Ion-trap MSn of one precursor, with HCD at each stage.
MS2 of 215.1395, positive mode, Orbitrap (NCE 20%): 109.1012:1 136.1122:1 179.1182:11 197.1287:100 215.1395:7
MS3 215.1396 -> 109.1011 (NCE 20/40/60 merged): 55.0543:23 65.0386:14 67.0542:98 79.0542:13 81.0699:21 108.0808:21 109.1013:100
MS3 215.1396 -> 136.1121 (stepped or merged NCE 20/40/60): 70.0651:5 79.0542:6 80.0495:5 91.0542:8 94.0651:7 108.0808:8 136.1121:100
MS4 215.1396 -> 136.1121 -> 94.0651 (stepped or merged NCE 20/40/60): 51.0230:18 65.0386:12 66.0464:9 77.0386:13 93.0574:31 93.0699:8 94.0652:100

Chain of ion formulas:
C10H19N2O3+ -(C2H6N2O3)-> C8H13+
C10H19N2O3+ -(CH5NO3)-> C9H14N+ -(C3H6)-> C6H8N+
Q: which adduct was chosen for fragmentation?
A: [M+H]+
Q: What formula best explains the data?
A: C10H18N2O3
Q: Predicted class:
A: Lipids and lipid-like molecules > Fatty Acyls > Fatty acids and conjugates
Q: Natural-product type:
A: Alkaloids / Histidine alkaloids
Q: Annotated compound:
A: d-Desthiobiotin
Q: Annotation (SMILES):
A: CC1NC(=O)NC1CCCCCC(=O)O
Q: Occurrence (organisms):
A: Escherichia coli
